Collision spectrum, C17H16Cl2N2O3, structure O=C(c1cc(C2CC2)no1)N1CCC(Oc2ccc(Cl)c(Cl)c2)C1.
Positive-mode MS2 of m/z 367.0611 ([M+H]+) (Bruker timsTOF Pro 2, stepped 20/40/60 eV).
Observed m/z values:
367.062 100
136.040 54
205.098 50
108.045 22
70.066 5
80.050 4
158.977 4
232.030 4
186.972 2
